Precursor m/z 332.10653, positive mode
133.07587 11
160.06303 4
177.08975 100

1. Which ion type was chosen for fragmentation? [M+H]+
2. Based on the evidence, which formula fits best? C16H17N3O3S
3. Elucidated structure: c1cccc2c1N(S(=O)(=O)c1ccc(C)cc1)C(C(N)=O)CN2
4. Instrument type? Orbitrap ID-X
5. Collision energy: 20% (normalized)
